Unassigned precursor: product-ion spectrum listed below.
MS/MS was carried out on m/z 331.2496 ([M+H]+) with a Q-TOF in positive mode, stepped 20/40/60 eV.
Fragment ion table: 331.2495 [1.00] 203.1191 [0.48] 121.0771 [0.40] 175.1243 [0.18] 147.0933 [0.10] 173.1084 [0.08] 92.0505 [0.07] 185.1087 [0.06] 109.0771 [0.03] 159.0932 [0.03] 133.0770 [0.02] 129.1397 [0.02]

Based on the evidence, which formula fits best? C19H30N4O
Please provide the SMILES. C(C1CCN(C(=O)C2CCN(c3ccc(C)cn3)CC2)C1)N(C)C
What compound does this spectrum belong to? dimethyl({1-[1-(5-methylpyridin-2-yl)piperidine-4-carbonyl]pyrrolidin-3-yl}methyl)amine
